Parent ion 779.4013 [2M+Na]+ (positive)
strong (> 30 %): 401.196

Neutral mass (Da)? 378.2056. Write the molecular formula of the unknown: C22H26N4O2. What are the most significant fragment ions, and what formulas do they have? 401.196 C22H26N4NaO2+. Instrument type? Bruker timsTOF Pro 2. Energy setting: stepped 20/40/60 eV. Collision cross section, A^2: 280.4.
